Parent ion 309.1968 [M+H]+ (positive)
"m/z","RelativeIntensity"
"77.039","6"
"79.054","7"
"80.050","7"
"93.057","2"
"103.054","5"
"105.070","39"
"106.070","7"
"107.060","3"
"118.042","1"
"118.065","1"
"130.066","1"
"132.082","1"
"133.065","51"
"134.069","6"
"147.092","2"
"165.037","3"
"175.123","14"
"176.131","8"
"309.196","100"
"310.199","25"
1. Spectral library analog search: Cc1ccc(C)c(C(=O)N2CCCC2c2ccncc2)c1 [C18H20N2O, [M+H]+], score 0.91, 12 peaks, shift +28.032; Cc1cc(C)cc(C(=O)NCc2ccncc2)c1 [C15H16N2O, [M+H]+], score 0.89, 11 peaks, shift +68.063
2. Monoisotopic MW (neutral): 308.1889
3. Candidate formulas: C20H24N2O (+2.1 ppm), C10H22F2N8O (+3.4 ppm), C15H24F4N2 (+6.4 ppm); 17 CHNOPSFCl formulas within 10 ppm
4. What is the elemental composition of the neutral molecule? C20H24N2O
5. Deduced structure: Cc1cccc(C(=O)N2CCCCCC2c2ccncc2)c1C
6. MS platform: Bruker timsTOF Pro 2
7. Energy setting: 20/40/60 eV combined
8. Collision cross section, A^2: 179.7
